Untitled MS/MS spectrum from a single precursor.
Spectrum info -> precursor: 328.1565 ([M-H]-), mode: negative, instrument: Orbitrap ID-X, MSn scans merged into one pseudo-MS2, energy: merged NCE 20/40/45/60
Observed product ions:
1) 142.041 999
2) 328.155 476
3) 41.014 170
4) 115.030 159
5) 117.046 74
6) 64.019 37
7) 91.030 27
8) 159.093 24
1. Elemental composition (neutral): C20H19N5
2. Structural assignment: Cc1cc(C)c(Nc2ccnc(Nc3ccc(C#N)cc3)n2)c(C)c1
3. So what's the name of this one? Dapivirine
